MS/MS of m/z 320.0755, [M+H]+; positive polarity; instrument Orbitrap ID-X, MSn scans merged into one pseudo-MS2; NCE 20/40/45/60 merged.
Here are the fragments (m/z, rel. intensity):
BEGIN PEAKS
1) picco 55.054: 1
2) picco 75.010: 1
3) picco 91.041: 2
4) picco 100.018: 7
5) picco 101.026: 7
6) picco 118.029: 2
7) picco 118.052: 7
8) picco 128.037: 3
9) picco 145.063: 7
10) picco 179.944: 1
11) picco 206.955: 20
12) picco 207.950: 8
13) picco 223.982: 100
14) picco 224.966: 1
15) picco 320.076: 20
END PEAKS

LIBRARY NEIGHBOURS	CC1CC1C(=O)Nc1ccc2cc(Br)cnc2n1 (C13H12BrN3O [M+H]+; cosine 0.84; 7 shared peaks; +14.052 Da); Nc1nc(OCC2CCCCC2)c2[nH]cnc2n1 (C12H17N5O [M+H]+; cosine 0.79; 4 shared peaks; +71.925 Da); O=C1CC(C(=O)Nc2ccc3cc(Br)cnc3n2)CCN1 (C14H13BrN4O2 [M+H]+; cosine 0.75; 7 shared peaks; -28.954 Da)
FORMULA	C15H18BrN3
FRAGMENTS	223.982 C8H7BrN3+; 206.955 C8H4BrN2+; 145.063 C8H7N3+; 128.037 C8H4N2+
SMILES	c1(Br)ccc2ncnc(NC3CCCCCC3)c2c1
